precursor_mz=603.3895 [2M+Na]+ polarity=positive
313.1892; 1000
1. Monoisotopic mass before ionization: 290.1994
2. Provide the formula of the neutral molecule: C17H26N2O2
3. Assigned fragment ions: 313.1892 C17H26N2NaO2+
4. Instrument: Bruker timsTOF Pro 2
5. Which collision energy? 20 eV
6. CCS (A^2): 270.2
